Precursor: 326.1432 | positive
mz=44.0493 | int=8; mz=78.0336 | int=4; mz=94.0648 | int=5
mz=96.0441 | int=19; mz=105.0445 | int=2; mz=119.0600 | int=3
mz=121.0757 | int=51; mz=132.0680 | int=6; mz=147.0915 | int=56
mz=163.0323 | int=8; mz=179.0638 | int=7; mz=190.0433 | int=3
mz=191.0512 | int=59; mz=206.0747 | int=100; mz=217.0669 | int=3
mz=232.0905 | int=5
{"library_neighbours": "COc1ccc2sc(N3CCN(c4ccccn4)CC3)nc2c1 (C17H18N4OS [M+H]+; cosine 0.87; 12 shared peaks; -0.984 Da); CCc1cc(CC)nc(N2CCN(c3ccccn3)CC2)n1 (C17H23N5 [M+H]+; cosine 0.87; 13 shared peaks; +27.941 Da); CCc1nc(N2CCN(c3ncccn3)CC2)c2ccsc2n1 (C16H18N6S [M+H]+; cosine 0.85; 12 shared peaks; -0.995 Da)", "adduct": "[M+H]+", "neutral_mass": "325.1361", "formula": "C17H19N5S", "smiles": "CCc1cc2c(N3CCN(c4ccccn4)CC3)ncnc2s1", "instrument": "Orbitrap ID-X", "collision_energy": "NCE 60"}
